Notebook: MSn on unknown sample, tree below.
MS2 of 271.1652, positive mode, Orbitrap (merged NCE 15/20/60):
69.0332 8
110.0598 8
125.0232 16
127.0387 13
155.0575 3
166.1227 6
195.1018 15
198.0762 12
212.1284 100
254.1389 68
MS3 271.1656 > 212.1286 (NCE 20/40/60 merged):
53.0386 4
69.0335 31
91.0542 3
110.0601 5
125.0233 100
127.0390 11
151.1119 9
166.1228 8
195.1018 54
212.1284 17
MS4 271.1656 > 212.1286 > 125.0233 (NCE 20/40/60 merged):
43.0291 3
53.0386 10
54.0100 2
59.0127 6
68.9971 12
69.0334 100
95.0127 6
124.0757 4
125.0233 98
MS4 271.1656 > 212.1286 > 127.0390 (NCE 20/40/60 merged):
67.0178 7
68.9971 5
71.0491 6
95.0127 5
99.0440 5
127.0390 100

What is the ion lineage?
C13H23N2O4+ -(C2H5NO)-> C11H18NO3+ -(C5H13N)-> C6H5O3+
C13H23N2O4+ -(C2H5NO)-> C11H18NO3+ -(C5H11N)-> C6H7O3+
Anyone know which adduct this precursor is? [M+NH4]+. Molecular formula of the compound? C13H19NO4. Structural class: Pyrans / Pyranones and derivatives. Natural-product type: Polyketides > Cyclic polyketides. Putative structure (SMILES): CCC(C)C(NC(C)=O)c1cc(OC)cc(=O)o1. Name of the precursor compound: Campyrone A. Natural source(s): Aspergillus niger.
